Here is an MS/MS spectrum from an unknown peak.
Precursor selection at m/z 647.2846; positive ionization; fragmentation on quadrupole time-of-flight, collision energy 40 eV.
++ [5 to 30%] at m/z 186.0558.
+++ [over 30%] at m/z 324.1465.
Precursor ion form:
[2M+H]+
What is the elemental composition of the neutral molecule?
C17H17N5O2
Report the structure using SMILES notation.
c1cc(C(=O)N2CCn3c(C)nnc3C2)c(C)nc1-c1ccco1
